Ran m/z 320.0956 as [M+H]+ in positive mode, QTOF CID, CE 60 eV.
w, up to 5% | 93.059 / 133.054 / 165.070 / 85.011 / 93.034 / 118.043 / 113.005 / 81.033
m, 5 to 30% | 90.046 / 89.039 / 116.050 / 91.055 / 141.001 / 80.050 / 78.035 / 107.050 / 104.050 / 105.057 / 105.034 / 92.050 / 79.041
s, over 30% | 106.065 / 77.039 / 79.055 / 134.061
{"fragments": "134.061 C8H8NO+; 116.050 C8H6N+; 106.065 C7H8N+; 91.055 C7H7+; 90.046 C7H6+; 89.039 C7H5+; 79.055 C6H7+; 77.039 C6H5+", "diagnostic_ions": "91.055 = benzyl/tropylium; 77.039 = phenyl", "formula": "C16H17NO4S", "groups": "amide, benzene ring", "smiles": "CCOc1ccc(S(=O)(=O)Cc2cccc(C(N)=O)c2)cc1", "name": "3-[(4-ethoxybenzenesulfonyl)methyl]benzamide"}
